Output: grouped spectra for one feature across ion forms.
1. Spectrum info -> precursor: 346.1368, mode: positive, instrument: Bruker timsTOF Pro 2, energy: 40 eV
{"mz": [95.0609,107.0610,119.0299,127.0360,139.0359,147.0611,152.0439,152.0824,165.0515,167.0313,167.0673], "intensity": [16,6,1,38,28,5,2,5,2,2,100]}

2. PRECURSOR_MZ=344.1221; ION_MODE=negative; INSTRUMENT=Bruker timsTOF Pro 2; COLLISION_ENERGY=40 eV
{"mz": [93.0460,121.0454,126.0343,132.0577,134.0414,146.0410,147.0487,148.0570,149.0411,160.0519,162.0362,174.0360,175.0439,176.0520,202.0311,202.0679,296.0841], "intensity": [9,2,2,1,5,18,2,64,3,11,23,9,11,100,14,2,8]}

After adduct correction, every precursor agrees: 345.1295 from 346.1368 as [M+H]+, 345.1294 from 344.1221 as [M-H]-.
Formula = C18H17F2N3O2
Fragments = from the [M-H]- precursor, 202.0311 C11H5FNO2-, 176.0520 C10H7FNO-, 175.0439 C10H6FNO-, 162.0362 C9H5FNO-, 160.0519 C8H6N3O-
Smiles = O=C(CNC(=O)C1(c2ccc(F)cc2F)CCC1)Nc1cccnc1
